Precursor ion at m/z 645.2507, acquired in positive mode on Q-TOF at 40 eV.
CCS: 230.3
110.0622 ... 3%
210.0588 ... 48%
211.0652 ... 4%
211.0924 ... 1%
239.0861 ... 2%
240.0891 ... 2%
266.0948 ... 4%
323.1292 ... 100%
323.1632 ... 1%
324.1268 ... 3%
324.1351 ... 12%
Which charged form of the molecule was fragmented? [2M+H]+. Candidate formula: C13H18N6O2S. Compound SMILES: Cc1nc(C2CCCOC2)sc1C(=O)NCc1nnnn1C.
